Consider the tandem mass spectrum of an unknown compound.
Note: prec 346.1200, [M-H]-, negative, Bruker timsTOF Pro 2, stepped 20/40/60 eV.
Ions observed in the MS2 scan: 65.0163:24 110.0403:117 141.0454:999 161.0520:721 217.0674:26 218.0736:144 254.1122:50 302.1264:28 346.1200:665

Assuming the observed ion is [M-H]-, M is 346.1200 + 1.0073 = 347.1273 Da.
Formula: C17H18FN3O4, -2.5 ppm, RDBE 10 (one of 76 candidates at 10 ppm).
Annotated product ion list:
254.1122 C15H13FN3-, loss of C2H4O4
218.0736 C11H9FN3O-, loss of C6H8O3
161.0520 C9H6FN2-, loss of C8H11NO4
141.0454 C9H5N2-, loss of C8H12FNO4
Candidate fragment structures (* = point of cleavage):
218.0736 *CN(*)C(=O)c1ccn(-c2ccccc2F)n1
161.0520 *c1ccn(-c2ccccc2F)n1
141.0454 *c1ccn(-c2ccccc2*)n1
The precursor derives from 2-{1-[1-(2-fluorophenyl)-1H-pyrazol-3-yl]-N-(oxan-4-yl)formamido}acetic acid (C17H18FN3O4), SMILES O=C(O)CN(C(=O)c1ccn(-c2ccccc2F)n1)C1CCOCC1.
